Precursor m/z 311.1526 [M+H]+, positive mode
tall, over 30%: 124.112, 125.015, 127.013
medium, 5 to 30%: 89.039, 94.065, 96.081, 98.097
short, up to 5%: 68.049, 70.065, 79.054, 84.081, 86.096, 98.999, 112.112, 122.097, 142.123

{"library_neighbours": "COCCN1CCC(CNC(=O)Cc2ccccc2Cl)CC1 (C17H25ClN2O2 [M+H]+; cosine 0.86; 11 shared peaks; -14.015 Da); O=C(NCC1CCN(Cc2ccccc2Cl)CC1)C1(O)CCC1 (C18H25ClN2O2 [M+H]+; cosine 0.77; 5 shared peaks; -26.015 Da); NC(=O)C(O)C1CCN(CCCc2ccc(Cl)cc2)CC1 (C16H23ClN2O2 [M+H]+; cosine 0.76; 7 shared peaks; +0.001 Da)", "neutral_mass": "310.1448", "candidate_formulas": "C11H20F2N4O4 (+0.2 ppm), C16H23ClN2O2 (+1.7 ppm), C22H18N2 (-5.4 ppm), C13H23FO7 (+8.2 ppm), C12H27N2O3PS (-8.6 ppm); 32 CHNOPSFCl formulas within 10 ppm", "formula": "C16H23ClN2O2", "groups": "amide, alcohol, tertiary amine, benzene ring, piperidine, aryl chloride", "smiles": "O=C(Cc1cccc(Cl)c1)NCC(O)CN1CCCCC1", "instrument": "Bruker timsTOF Pro 2", "collision_energy": "60 eV", "ccs": "170.9"}
